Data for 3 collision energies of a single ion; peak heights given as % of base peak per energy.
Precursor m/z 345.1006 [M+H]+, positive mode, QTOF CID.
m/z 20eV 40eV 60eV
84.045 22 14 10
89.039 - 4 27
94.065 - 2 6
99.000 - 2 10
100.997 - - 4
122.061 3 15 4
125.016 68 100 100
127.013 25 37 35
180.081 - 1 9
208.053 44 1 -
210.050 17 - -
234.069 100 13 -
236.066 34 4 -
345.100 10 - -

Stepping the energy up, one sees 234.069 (C13H13ClNO+) lose its lead to 125.016 (C7H6Cl+).
fragments	234.069 C13H13ClNO+, 125.016 C7H6Cl+, 122.061 C7H8NO+, 89.039 C7H5+, 84.045 C4H6NO+
formula	C18H17ClN2O3
smiles	O=C1CCC(C(=O)Nc2ccccc2OCc2cccc(Cl)c2)N1
